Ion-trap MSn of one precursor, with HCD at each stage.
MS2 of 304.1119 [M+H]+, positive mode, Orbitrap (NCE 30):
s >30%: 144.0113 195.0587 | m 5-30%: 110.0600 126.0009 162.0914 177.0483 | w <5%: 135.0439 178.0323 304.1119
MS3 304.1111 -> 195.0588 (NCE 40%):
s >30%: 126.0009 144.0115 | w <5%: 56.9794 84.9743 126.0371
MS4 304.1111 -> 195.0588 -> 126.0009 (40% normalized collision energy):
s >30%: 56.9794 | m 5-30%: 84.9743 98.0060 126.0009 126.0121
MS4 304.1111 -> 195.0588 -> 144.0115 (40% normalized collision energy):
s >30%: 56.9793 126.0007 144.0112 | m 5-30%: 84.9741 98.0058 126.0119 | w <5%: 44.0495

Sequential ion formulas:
C15H18N3O2S+ -(C6H7NO)-> C9H11N2OS+ -(C4H7N)-> C5H4NOS+
1. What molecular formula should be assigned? C15H17N3O2S
2. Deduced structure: s1cc(C(=O)N2CCC(Oc3ccc(C)cn3)C2)nc1C
